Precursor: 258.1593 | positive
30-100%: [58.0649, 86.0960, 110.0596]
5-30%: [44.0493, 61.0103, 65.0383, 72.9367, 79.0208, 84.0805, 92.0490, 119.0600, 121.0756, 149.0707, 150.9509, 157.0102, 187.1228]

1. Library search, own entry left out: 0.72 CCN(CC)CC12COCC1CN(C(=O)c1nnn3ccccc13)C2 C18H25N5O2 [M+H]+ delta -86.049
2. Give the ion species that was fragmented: [M+H-H2O]+
3. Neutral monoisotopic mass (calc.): 275.1634
4. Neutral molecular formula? C15H21N3O2
5. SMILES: Cc1ccnc(NC(=O)CN(C)C(=O)C2CCCC2)c1
6. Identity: 2-(1-cyclopentyl-N-methylformamido)-N-(4-methylpyridin-2-yl)acetamide
7. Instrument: Orbitrap ID-X
8. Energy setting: NCE 60
